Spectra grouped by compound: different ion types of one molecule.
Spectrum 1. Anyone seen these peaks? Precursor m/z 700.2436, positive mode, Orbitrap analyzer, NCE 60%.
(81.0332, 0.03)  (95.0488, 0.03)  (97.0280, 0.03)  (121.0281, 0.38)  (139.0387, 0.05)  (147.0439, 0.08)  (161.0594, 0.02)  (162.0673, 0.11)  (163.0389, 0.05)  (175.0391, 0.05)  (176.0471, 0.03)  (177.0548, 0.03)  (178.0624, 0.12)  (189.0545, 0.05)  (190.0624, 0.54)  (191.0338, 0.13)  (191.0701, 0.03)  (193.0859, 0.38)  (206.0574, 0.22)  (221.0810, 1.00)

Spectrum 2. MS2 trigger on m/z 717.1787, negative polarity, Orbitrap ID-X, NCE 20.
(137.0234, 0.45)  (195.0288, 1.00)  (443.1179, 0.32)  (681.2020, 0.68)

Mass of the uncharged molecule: 682.2098 from 700.2436 as [M+NH4]+; 682.2093 from 717.1787 as [M+Cl]-.
Formula	C31H38O17
Fragments	from the [M+Cl]- precursor, 681.2020 C31H37O17-; 195.0288 C9H7O5-; 137.0234 C7H5O3-
Class	Phenylpropanoids and polyketides > Cinnamic acids and derivatives > Hydroxycinnamic acids and derivatives
Smiles	COc1cc(C=CC(=O)OC2C(O)C(CO)OC2(CO)OC2OC(COC(=O)c3ccc(O)cc3)C(O)C(O)C2O)cc(OC)c1OC
Name	Tenuifoliside A
